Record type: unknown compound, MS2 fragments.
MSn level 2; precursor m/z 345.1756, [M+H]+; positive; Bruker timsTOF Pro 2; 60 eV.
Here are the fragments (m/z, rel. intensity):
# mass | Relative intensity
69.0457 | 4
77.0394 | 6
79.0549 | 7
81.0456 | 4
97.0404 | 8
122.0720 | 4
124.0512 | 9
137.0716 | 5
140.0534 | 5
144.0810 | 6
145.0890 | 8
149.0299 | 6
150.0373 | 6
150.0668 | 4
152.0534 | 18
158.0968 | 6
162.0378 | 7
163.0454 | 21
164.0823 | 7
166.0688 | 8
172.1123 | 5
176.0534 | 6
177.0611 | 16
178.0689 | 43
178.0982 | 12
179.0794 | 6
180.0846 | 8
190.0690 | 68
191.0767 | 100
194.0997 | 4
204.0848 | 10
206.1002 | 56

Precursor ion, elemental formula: C18H25N4OS+. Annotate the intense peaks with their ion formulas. 206.1002 C12H16NS+; 191.0767 C11H13NS+; 190.0690 C11H12NS+; 178.0689 C10H12NS+; 163.0454 C9H9NS+. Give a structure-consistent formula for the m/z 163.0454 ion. C9H9NS+. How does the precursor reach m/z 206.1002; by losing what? C6H9N3O. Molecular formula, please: C18H24N4OS. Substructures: aniline nitrogen, piperidine, thiazole. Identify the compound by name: 2-[1-(3-ethoxypyrazin-2-yl)piperidin-3-yl]-4,5,6,7-tetrahydro-1,3-benzothiazole. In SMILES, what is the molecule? c1(OCC)nccnc1N1CCCC(c2nc3c(s2)CCCC3)C1.
